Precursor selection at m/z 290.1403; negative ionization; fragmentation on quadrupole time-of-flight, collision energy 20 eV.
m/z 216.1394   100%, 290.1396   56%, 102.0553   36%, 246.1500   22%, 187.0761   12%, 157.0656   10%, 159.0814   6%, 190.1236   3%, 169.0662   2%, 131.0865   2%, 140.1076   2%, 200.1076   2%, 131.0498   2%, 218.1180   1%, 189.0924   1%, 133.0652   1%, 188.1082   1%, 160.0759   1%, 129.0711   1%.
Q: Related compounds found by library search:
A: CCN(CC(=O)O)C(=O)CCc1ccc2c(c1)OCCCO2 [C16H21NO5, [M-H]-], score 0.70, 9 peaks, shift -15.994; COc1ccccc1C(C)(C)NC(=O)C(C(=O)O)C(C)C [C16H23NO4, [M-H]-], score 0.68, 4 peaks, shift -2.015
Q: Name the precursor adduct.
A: [M-H]-
Q: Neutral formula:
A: C16H21NO4
Q: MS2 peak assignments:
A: 246.1500 C15H20NO2-; 216.1394 C14H18NO-; 187.0761 C12H11O2-; 159.0814 C11H11O-; 157.0656 C11H9O-; 102.0553 C4H8NO2-
Q: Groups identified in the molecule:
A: carboxylic acid, amide, benzene ring
Q: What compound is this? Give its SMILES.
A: CCN(CC(=O)O)C(=O)C1CCCOC1c1ccccc1
